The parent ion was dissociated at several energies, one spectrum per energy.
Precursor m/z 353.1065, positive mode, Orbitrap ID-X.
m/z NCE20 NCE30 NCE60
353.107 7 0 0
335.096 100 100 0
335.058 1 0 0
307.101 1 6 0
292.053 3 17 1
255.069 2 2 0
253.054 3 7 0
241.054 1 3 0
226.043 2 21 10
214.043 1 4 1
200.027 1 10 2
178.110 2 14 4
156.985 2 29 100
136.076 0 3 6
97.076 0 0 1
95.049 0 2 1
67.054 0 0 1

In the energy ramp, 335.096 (C17H17ClFN2O2+) starts as the base peak and 156.985 (C7H3ClFO+) ends as it.
1. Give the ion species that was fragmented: [M+H]+
2. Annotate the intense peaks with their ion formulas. 335.096 C17H17ClFN2O2+; 292.053 C15H12ClFNO2+; 226.043 C11H10ClFNO+; 178.110 C10H14N2O+; 156.985 C7H3ClFO+
3. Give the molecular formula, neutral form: C17H18ClFN2O3
4. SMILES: O=C(c1c(F)cccc1Cl)N1CCN(CC(O)c2ccco2)CC1
